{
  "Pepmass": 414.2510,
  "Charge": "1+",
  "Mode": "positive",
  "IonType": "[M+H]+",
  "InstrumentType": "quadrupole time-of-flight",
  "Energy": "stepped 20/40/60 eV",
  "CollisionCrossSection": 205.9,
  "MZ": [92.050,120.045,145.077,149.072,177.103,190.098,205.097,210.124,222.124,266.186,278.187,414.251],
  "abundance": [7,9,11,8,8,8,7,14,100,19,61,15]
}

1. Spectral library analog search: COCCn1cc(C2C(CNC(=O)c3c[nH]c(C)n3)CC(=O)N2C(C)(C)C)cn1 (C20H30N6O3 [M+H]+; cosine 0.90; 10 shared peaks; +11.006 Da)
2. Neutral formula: C22H31N5O3
3. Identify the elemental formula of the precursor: C22H32N5O3+
4. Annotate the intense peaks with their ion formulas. 278.187 C15H24N3O2+, 266.186 C14H24N3O2+, 222.124 C11H16N3O2+
5. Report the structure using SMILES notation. O=C1CC(CNC(=O)c2cncc(C)c2)C(c2cnn(CCOC)c2)N1C(C)(C)C
